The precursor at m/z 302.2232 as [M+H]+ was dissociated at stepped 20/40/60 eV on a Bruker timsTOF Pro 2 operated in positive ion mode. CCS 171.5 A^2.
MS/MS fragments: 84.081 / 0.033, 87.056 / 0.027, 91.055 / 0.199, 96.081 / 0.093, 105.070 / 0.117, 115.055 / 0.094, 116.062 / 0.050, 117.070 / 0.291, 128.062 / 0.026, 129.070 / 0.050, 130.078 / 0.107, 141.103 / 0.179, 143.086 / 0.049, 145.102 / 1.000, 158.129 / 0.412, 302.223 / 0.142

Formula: C18H27N3O
Groups: amide, secondary amine, tertiary amine, benzene ring, piperidine
Smiles: NC(=O)CN1CCC(NC2CCCCc3ccccc32)CC1
Name: 2-[4-({6,7,8,9-tetrahydro-5H-benzo[7]annulen-5-yl}amino)piperidin-1-yl]acetamide
